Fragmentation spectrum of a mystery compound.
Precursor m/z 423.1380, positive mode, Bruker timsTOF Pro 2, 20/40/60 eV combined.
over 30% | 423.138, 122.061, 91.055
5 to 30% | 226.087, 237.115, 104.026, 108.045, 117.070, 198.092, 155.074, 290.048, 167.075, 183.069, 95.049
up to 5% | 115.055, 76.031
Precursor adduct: [M+H]+
Major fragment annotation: 290.048 C14H12NO4S+, 122.061 C7H8NO+, 117.070 C9H9+, 108.045 C6H6NO+, 104.026 C7H4O+, 95.049 C6H7O+, 91.055 C7H7+
m/z 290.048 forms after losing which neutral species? C9H11N
Neutral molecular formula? C23H22N2O4S
What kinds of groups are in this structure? amide; methoxy; aniline nitrogen; sulfonamide; benzene ring
Resolved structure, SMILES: COc1ccc(NS(=O)(=O)c2ccc(C(=O)N3CC(c4ccccc4)C3)cc2)cc1
